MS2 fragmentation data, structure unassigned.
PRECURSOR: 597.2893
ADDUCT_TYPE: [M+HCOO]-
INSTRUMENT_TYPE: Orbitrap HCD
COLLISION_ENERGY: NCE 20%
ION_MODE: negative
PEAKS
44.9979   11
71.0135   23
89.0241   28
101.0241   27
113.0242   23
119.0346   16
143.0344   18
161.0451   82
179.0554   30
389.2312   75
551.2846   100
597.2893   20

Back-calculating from [M+HCOO]-, 597.2893 - 44.9982 yields a neutral mass of 552.2911 Da.
Even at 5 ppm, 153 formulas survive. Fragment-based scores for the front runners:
C33H44O5S +0.3 ppm, 77%
C21H36F4N10O3 +0.5 ppm, 77%
C25H40N6O8 +0.6 ppm, 77%
C29H44O10 -4.3 ppm, 100%
Best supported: C29H44O10, mass error -4.3 ppm, RDBE 8.
Fragment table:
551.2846 C29H43O10-, loss of formic acid from the adduct (CH2O2)
389.2312 C23H33O5-, loss of C7H12O7
179.0554 C6H11O6-, loss of C24H34O6
161.0451 C6H9O5-, loss of C24H36O7
113.0242 C5H5O3-, loss of C25H40O9; hexuronic-acid or hexose ring fragment
101.0241 C4H5O3-, loss of C26H40O9
89.0241 C3H5O3-, loss of C27H40O9
Fragment-to-structure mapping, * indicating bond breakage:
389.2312 *OC1CCC2(C)C3CCC4(C)C(C5=CC(=O)OC5)CCC4(O)C3CCC2(O)C1
179.0554 *OC1OC(CO)C(O)C(O)C1O
161.0451 *C1OC(CO)C(O)C(O)C1O
101.0241 *C(O)C(O)C(*)CO
What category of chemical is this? Lipids and lipid-like molecules > Steroids and steroid derivatives > Steroid lactones
Family-level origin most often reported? Apocynaceae
Output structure CC12CCC(OC3OC(CO)C(O)C(O)C3O)CC1(O)CCC1C2CCC2(C)C(C3=CC(=O)OC3)CCC12O, formula C29H44O10.
